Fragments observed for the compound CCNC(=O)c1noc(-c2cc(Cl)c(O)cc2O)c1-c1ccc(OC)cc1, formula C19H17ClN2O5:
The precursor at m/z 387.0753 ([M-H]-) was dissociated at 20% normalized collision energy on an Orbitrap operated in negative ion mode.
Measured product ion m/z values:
high [>30%]: m/z 387.0740 [C19H16ClN2O5-] 316.0371 [C16H11ClNO4-] 217.0979 [C12H13N2O2-] 186.9802 168.9698
mid [5-30%]: m/z 351.0974 [C19H15N2O5-] 315.0294 307.1077 [C18H15N2O3-] 301.0136 289.0266 274.0033 273.0317 202.0745 [C11H10N2O2-] 142.9905 [C6H4ClO2-]
low [<5%]: m/z 146.0610 [C9H8NO-]
